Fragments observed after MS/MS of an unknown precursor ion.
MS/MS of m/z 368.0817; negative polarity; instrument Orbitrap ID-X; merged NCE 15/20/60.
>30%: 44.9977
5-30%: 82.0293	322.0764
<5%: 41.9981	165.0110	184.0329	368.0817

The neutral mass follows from [M+HCOO]- as 368.0817 - 44.9982 = 323.0835 Da.
Accurate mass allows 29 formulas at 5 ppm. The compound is C15H15ClFN3O2 (-0.6 ppm, 9 rings plus double bonds).
Diagnostic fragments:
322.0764 C15H14ClFN3O2-, loss of formic acid from the adduct (CH2O2)
82.0293 C4H4NO-, loss of C12H12ClFN2O3
Structural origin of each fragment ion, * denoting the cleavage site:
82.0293 *c1cc(C)on1
Output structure Cc1cc(CNC(=O)NC2CC2c2ccc(Cl)c(F)c2)no1, formula C15H15ClFN3O2.
